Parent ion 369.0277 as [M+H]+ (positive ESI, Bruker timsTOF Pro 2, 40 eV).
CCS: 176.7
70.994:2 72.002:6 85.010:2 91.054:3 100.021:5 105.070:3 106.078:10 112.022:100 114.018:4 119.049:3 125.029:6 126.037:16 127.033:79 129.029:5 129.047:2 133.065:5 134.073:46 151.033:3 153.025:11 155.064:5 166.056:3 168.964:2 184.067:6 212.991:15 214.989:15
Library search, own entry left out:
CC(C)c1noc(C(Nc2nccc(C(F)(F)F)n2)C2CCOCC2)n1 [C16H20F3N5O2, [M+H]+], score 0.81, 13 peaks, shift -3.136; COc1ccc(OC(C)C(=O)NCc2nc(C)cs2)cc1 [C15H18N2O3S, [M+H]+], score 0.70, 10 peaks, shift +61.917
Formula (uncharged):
C15H17BrN2O2S
Main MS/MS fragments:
212.991 C9H10BrO+, 153.025 C7H7NOS+, 134.073 C9H10O+, 127.033 C5H7N2S+, 112.022 C5H6NS+
RDBE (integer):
8
Groups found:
amide; benzene ring; thiazole; aryl bromide
Translate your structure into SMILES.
n1c(C)csc1CNC(=O)C(C)Oc1ccc(C)cc1Br
